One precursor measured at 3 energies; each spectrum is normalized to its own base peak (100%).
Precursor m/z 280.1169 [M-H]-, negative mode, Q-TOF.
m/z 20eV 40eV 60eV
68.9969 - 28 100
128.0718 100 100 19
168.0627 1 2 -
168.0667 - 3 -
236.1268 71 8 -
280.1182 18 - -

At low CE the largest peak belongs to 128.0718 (C6H10NO2-); by high CE, 68.9969 (CF3-) is largest.
FRAGMENTS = 236.1268 C11H17F3NO-, 128.0718 C6H10NO2-, 68.9969 CF3-
FORMULA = C12H18F3NO3
SMILES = CC(C)(CC(=O)N1CCCC1CC(=O)O)C(F)(F)F
NAME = 2-[1-(4,4,4-trifluoro-3,3-dimethylbutanoyl)pyrrolidin-2-yl]acetic acid
